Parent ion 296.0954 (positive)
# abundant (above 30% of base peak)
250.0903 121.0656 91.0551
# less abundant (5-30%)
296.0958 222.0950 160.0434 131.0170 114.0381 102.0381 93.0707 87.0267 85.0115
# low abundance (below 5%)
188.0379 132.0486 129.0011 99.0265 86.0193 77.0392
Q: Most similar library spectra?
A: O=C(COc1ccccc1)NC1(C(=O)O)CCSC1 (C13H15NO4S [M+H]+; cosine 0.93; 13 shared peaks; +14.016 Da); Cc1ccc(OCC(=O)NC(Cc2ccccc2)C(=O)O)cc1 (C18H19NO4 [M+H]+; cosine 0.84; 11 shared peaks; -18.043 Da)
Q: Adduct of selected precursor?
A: [M+H]+
Q: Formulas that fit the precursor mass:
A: C14H17NO4S (+1.0 ppm), C15H10FN5O (+4.0 ppm), C12H20ClFNO2P (-7.8 ppm); 38 CHNOPSFCl formulas within 10 ppm
Q: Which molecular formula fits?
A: C14H17NO4S
Q: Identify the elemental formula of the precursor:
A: C14H18NO4S+
Q: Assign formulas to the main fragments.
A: 250.0903 C13H16NO2S+, 222.0950 C12H16NOS+, 160.0434 C6H10NO2S+, 131.0170 C5H7O2S+, 121.0656 C8H9O+, 114.0381 C5H8NS+, 91.0551 C7H7+, 85.0115 C4H5S+
Q: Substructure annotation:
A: carboxylic acid, amide, thioether, benzene ring
Q: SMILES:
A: Cc1ccccc1OCC(=O)NC1(C(=O)O)CCSC1
Q: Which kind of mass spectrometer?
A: Bruker timsTOF Pro 2
Q: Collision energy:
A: stepped 20/40/60 eV
Q: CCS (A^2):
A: 165.7
